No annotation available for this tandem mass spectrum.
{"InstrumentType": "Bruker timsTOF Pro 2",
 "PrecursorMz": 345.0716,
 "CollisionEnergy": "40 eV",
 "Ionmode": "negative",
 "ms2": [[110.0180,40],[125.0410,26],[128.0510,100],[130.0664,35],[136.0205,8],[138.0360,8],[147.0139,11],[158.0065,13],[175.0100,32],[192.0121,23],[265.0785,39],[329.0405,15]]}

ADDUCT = [M-H]-
FORMULA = C17H15FN2O3S
SMILES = COc1cc(F)cc(CNS(=O)(=O)c2cnc3ccccc3c2)c1
